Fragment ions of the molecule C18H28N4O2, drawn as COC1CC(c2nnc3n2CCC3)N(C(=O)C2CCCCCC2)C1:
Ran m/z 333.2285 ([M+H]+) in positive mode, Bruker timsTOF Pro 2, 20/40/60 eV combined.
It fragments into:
strong (>30%): 110.0718 209.1406 333.2296
medium (5-30%): 100.0760
weak (<5%): 68.0497 97.1015
